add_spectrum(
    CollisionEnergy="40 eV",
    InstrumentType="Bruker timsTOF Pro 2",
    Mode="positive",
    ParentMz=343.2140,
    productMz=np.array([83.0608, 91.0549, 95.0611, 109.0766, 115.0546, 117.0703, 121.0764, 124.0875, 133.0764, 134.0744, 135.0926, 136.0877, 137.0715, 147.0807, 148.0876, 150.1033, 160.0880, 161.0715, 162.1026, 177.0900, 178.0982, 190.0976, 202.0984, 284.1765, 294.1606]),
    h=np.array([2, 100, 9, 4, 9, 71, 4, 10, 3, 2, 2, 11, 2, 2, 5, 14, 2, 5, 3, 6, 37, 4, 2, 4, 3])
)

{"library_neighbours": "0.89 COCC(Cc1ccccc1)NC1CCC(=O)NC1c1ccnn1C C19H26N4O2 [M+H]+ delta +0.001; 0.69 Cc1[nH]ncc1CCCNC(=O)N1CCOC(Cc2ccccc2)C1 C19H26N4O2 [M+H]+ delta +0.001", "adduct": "[M+H]+", "neutral_mass": "342.2056", "formula": "C19H26N4O2", "precursor_ion": "C19H27N4O2+", "smiles": "COCC(Cc1ccccc1)NC1CCC(=O)NC1c1cnn(C)c1"}
